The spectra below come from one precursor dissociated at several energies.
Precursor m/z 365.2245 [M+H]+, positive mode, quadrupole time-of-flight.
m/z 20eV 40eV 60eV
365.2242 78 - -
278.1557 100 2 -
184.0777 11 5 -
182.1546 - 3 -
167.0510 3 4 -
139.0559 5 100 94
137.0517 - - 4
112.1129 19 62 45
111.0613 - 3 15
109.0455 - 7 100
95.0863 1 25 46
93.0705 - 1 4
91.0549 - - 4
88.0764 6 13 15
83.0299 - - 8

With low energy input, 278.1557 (C16H21FNO2+) is the prominent product ion; with high energy input, 109.0455 (C7H6F+) is.
Identify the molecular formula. C20H29FN2O3. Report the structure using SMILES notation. COc1ccc(F)cc1CC(=O)NC(C)C1(N2CCOCC2)CCCC1.
